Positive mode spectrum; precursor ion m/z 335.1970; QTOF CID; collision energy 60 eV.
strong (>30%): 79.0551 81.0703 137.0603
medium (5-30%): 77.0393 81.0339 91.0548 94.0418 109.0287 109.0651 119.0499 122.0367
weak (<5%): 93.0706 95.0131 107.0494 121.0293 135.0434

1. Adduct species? [M+H]+
2. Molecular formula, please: C18H26N2O4
3. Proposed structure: CC(C)c1occc1C(=O)N1CCC(C2CCC(C(N)=O)O2)CC1
